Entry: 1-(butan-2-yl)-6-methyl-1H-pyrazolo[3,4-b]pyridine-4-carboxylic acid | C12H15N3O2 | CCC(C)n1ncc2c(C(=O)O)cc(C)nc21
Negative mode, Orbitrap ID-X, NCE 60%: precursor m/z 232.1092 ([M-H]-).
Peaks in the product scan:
93.0090 : 6 / 116.0251 : 68 / 120.0200 : 25 / 120.0815 : 4 / 130.0407 : 4 / 131.0486 : 100 / 131.0609 : 47 / 132.0567 : 8 / 132.0689 : 46 / 134.0356 : 24 / 146.0846 : 10 / 147.0435 : 4 / 148.0150 : 4 / 162.0304 : 3 / 188.1190 : 12
